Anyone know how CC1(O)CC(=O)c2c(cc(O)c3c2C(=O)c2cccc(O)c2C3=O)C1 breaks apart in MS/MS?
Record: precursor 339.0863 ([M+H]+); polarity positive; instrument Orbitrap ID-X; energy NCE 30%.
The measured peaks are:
339.087|3 (C19H15O6+)
321.076|100 (C19H13O5+)
307.061|11 (C18H11O5+)
297.076|87 (C17H13O5+)
293.082|20 (C18H13O4+)
279.066|6 (C17H11O4+)
255.066|7 (C15H11O4+)
43.018|5 (C2H3O+)
